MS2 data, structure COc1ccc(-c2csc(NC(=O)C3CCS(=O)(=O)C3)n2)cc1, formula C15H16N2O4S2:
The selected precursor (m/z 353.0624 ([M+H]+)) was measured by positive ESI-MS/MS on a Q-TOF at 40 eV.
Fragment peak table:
85.011 3
129.001 8 C5H5O2S+
147.012 2 C5H7O3S+
150.014 4
165.037 5
180.048 3
192.036 8 C9H8N2OS+
206.052 2 C10H10N2OS+
207.059 100 C10H11N2OS+
209.056 7
219.059 5 C11H11N2OS+
233.038 3 C11H9N2O2S+
261.069 3 C13H13N2O2S+
353.064 2 C15H17N2O4S2+
